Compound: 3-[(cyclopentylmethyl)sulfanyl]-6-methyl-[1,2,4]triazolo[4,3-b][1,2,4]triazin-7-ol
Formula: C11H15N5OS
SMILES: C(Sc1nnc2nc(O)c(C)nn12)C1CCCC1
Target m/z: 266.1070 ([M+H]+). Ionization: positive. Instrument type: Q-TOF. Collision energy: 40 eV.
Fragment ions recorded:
|m/z|Rel. Int.|
|:---|:---|
|71.0371|5|
|75.0015|4|
|83.0859|3|
|85.0274|24|
|98.0591|5|
|126.0545|100|
|143.0030|49|
|144.9976|2|
|156.0347|6|
|184.0296|89|
|186.0263|5|
Collision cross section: 163.4
